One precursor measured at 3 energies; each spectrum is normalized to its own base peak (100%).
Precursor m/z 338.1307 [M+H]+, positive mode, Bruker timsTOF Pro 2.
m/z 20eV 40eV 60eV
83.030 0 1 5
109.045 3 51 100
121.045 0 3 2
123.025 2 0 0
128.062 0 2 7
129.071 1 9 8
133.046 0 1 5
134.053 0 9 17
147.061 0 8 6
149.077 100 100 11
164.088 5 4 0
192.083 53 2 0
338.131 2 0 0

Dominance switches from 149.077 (C10H10F+) to 109.045 (C7H6F+) across the collision energy range.
Question: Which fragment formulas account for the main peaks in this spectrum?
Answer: 192.083 C11H11FNO+; 149.077 C10H10F+; 134.053 C9H7F+; 109.045 C7H6F+
Question: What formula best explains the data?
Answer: C19H16FN3O2
Question: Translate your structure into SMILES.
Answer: C1C(c2cccc(F)c2)CCN1C(=O)C(=O)Nc1ccc(C#N)cc1
